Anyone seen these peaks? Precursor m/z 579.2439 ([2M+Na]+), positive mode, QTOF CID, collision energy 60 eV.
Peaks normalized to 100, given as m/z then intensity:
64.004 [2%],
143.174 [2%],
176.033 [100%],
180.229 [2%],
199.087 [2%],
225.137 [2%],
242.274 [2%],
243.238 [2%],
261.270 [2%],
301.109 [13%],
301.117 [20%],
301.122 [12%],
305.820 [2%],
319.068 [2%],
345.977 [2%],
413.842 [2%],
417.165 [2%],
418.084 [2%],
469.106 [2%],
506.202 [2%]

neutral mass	278.1267
formula	C14H18N2O4
precursor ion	C28H36N4NaO8+
fragments	301.117 C14H18N2NaO4+; 176.033 C7H7NNaO3+
smiles	COc1ncccc1C(=O)NC1(C(=O)O)CCCCC1
